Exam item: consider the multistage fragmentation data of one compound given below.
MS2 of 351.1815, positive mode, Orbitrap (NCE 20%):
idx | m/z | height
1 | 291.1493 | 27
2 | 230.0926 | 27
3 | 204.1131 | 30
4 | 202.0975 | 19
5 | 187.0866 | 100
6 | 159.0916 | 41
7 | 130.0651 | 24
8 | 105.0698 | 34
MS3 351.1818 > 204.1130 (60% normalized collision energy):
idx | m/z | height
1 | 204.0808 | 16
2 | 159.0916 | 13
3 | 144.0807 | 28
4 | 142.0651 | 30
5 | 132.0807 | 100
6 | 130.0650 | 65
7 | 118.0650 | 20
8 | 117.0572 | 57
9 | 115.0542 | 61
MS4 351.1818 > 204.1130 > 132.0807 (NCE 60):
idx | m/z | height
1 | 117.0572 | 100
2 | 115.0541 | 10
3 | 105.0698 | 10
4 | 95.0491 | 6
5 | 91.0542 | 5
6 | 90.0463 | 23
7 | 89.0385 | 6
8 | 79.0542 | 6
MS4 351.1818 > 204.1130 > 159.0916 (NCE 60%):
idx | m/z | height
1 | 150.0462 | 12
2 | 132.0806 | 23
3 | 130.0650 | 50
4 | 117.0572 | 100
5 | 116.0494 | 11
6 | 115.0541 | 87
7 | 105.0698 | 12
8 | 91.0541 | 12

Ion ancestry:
C20H23N4O2+ -(C9H9NO)-> C11H14N3O+ -(C2H4N2O)-> C9H10N+
C20H23N4O2+ -(C9H9NO)-> C11H14N3O+ -(CH3NO)-> C10H11N2+
{"adduct": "[M+H]+", "formula": "C20H22N4O2", "smiles": "c1ccc(C(C)NC(=O)C(Cc2c[nH]c3ccccc23)NC(N)=O)cc1"}
